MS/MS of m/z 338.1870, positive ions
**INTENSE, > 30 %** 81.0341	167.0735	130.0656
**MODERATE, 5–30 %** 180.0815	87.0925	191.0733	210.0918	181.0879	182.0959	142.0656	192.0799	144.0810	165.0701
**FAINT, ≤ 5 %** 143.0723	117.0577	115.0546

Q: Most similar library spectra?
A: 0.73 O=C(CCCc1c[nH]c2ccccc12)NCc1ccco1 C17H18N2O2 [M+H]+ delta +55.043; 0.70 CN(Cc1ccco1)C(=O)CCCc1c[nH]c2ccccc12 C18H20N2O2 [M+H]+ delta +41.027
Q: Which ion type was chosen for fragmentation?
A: [M+H]+
Q: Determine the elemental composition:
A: C20H23N3O2
Q: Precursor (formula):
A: C20H24N3O2+
Q: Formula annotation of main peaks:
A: 130.0656 C9H8N+, 87.0925 C4H11N2+, 81.0341 C5H5O+
Q: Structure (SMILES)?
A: O=C(CCc1c[nH]c2ccccc12)N1CCN(Cc2ccco2)CC1
Q: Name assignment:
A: 1-{4-[(furan-2-yl)methyl]piperazin-1-yl}-3-(1H-indol-3-yl)propan-1-one
Q: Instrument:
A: Bruker timsTOF Pro 2
Q: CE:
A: 60 eV
Q: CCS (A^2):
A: 175.4
